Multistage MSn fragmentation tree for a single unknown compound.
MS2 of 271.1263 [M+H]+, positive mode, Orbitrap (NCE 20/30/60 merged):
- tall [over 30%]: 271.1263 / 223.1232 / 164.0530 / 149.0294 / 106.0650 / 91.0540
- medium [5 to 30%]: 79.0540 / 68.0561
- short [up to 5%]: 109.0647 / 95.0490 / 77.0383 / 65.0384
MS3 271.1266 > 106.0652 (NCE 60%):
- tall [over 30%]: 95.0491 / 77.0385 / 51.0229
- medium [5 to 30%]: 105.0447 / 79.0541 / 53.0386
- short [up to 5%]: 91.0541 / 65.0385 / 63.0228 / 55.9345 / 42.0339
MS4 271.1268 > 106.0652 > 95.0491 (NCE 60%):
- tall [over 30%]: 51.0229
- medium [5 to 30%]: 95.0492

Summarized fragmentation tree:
C16H19N2S+ -(C9H11NS)-> C7H8N+
Formula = C16H18N2S
Smiles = CSC(=Nc1ccc(C)cc1)Nc1ccc(C)cc1
